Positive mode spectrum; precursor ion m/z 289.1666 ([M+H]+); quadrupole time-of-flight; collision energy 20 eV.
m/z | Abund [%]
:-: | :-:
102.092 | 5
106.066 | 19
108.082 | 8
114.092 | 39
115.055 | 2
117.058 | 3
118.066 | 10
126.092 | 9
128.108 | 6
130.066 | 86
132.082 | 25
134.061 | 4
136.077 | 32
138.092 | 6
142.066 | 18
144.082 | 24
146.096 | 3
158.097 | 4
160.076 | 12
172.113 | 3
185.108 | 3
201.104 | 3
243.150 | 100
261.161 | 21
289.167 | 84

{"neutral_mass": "288.1586", "candidate_formulas": "C15H20N4O2 (+2.4 ppm), C13H25N2O3P (-3.3 ppm), C15H28OS2 (+4.0 ppm), C12H24ClF3N2 (+4.6 ppm); 15 CHNOPSFCl formulas within 10 ppm", "formula": "C15H20N4O2", "precursor_ion": "C15H21N4O2+", "smiles": "c1(CN2CCOCC2C)cn(-c2ccccc2CO)nn1", "name": "[2-(4-{[(3R)-3-methylmorpholin-4-yl]methyl}-1H-1,2,3-triazol-1-yl)phenyl]methanol"}
